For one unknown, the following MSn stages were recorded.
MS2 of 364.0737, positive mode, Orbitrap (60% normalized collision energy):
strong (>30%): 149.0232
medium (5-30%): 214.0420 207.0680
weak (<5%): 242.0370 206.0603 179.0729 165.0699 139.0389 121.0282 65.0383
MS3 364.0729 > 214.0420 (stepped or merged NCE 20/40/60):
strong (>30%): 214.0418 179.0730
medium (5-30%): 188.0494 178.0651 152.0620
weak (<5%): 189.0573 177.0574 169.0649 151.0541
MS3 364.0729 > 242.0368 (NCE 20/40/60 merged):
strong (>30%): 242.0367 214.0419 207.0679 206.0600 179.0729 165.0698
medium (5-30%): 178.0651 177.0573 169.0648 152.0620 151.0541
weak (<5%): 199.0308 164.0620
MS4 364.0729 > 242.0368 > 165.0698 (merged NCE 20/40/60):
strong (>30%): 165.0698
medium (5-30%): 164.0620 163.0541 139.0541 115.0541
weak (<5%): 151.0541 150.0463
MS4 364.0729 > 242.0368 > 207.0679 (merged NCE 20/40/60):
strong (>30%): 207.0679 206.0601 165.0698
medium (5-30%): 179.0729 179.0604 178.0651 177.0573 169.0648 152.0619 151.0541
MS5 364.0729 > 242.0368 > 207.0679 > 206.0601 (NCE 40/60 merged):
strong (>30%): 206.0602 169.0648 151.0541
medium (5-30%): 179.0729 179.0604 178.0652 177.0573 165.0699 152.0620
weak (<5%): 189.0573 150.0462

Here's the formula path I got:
C21H15ClNO3+ -(C8H6O3)-> C13H9ClN+
C21H15ClNO3+ -(C7H6O2)-> C14H9ClNO+ -(CClNO)-> C13H9+
C21H15ClNO3+ -(C7H6O2)-> C14H9ClNO+ -(Cl)-> C14H9NO+ -(H)-> C14H8NO+
adduct: [M+H-H2O]+
formula: C21H16ClNO4
smiles: C1Oc2ccc(C(=O)Nc3ccc(Cl)cc3C(O)c3ccccc3)cc2O1
